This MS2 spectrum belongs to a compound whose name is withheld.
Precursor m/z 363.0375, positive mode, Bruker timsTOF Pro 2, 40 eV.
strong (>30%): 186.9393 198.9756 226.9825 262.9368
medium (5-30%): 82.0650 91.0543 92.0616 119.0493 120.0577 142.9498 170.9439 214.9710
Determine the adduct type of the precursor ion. [M+H]+
Which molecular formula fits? C13H19BrN2O3S
Output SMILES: CCOc1ccc(S(=O)(=O)N2CCC(N)CC2)cc1Br
Can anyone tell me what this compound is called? 1-(3-bromo-4-ethoxybenzenesulfonyl)piperidin-4-amine
